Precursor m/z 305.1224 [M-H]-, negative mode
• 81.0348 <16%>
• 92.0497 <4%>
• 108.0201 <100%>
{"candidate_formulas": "C15H16F2N4O (+1.5 ppm), C12H17F3N4O2 (-2.2 ppm), C8H21F2N4O4P (+9.2 ppm); 34 CHNOPSFCl formulas within 10 ppm", "formula": "C15H16F2N4O", "smiles": "O=C(Nc1cnn(Cc2ccncc2)c1)C1CCC(F)(F)C1", "instrument": "Bruker timsTOF Pro 2", "collision_energy": "60 eV", "ccs": "177.1"}
